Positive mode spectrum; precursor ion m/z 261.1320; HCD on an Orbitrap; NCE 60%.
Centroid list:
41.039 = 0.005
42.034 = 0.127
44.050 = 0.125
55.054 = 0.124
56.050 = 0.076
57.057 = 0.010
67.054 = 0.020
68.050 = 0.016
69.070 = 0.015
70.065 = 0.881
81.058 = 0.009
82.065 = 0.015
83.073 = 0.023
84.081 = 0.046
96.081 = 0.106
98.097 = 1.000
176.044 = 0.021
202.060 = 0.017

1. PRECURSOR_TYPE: [M+H]+
2. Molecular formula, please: C11H15F3N4
3. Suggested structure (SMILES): n1ccc(C(F)(F)F)nc1NCC1CCCN1C
